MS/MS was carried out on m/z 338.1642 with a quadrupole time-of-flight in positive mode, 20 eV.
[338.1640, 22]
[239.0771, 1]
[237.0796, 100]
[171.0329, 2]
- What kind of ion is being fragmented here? [M+H]+
- Neutral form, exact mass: 337.1557
- Neutral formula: C17H24ClN3O2
- What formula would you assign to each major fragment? 237.0796 C12H14ClN2O+
- Inferred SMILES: COC1CCN(C2CCCC2N(C)C(=O)c2cncc(Cl)c2)C1
- Compound: 5-chloro-N-[(1R,2S)-2-(3-methoxypyrrolidin-1-yl)cyclopentyl]-N-methylpyridine-3-carboxamide
